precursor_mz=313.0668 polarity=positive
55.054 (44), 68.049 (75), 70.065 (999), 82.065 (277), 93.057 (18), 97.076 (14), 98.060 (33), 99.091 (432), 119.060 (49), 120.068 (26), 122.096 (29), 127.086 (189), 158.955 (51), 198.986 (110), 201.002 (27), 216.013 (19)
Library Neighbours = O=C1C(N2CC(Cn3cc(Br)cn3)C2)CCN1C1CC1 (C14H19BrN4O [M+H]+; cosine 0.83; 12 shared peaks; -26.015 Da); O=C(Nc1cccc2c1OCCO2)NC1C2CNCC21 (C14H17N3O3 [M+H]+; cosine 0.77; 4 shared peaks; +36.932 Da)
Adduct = [M+H]+
Neutral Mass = 312.0586
Formula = C12H17BrN4O
Rdbe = 6
Smiles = O=C1NCCCC1N1CC(Cn2cc(Br)cn2)C1
Instrument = Orbitrap ID-X
Collision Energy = NCE 60
